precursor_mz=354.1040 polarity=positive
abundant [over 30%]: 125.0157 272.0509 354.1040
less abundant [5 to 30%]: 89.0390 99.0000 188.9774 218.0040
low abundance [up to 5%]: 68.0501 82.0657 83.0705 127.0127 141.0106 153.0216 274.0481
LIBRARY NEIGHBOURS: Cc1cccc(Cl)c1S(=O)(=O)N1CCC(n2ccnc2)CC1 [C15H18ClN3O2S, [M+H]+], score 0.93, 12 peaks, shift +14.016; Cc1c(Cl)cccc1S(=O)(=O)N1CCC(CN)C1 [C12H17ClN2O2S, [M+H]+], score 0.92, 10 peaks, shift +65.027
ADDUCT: [M+H]+
FORMULA: C16H20ClN3O2S
FRAGMENTS: 272.0509 C12H15ClNO2S+, 218.0040 C8H9ClNO2S+, 188.9774 C7H6ClO2S+, 125.0157 C7H6Cl+, 89.0390 C7H5+
SMILES: Cc1cnn(C2CCCN(S(=O)(=O)c3c(C)cccc3Cl)C2)c1
NAME: 1-(2-chloro-6-methylbenzenesulfonyl)-3-(4-methyl-1H-pyrazol-1-yl)piperidine
INSTRUMENT: Bruker timsTOF Pro 2
COLLISION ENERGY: stepped 20/40/60 eV
CCS: 174.6
